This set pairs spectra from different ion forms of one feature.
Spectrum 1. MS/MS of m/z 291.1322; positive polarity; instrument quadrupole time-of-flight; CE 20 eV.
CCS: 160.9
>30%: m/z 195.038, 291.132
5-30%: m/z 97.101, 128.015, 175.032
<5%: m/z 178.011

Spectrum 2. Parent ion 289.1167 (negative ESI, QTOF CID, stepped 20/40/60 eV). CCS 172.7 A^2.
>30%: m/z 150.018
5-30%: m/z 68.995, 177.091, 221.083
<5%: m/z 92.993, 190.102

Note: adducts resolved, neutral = 290.1249 from 291.1322 as [M+H]+; 290.1240 from 289.1167 as [M-H]-.
Formula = C13H17F3N2O2
Fragments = from the [M+H]+ precursor, 195.038 C6H6F3N2O2+; 178.011 C6H3F3NO2+; 175.032 C6H5F2N2O2+; 97.101 C7H13+
Smiles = Cc1noc(C(F)(F)F)c1C(=O)NC1CCC(C)CC1
